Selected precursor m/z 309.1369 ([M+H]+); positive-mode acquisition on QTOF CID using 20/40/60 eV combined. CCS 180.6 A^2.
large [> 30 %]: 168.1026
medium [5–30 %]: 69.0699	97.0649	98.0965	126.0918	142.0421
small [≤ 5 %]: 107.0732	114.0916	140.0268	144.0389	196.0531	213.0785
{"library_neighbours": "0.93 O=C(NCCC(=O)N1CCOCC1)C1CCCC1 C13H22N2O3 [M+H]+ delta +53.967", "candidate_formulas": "C16H21ClN2O2 (+1.5 ppm), C12H14F2N8 (-4.3 ppm), C15H26Cl2O2 (-4.4 ppm); 36 CHNOPSFCl formulas within 10 ppm", "formula": "C16H21ClN2O2", "fragments": "168.1026 C9H14NO2+; 126.0918 C7H12NO+; 98.0965 C6H12N+; 97.0649 C6H9O+; 69.0699 C5H9+", "smiles": "C1(C(=O)NCCC(=O)Nc2ccc(C)c(Cl)c2)CCCC1", "name": "N-(3-chloro-4-methylphenyl)-3-(cyclopentylformamido)propanamide"}
